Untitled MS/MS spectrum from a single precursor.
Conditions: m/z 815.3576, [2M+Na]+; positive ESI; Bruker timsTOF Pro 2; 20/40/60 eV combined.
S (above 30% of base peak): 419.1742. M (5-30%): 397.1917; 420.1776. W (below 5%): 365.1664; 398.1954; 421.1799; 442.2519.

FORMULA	C23H25FN2O3
SMILES	COC(C)(C(=O)Nc1ccc2c(c1)CCC(=O)N2CC1CC1)c1ccccc1F
